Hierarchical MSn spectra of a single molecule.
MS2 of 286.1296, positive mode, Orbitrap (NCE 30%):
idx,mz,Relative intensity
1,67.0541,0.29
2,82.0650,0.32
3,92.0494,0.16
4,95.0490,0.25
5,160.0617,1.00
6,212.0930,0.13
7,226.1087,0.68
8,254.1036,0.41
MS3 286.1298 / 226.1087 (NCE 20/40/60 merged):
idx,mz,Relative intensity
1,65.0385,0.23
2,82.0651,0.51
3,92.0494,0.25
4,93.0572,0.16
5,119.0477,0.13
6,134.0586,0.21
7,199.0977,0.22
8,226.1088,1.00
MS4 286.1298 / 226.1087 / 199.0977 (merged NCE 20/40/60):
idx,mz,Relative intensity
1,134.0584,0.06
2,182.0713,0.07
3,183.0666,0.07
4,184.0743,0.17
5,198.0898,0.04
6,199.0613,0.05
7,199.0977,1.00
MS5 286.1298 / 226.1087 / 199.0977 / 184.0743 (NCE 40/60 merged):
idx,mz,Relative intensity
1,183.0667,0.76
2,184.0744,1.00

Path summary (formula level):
C14H16N5O2+, minus C2H4O2 gives C12H12N5+, minus CHN gives C11H11N4+, minus CH3 gives C10H8N4+
1. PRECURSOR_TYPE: [M+H]+
2. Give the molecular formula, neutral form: C14H15N5O2
3. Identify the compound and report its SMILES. COCC1(Cc2nc(-c3cccn4ncnc34)no2)CC1
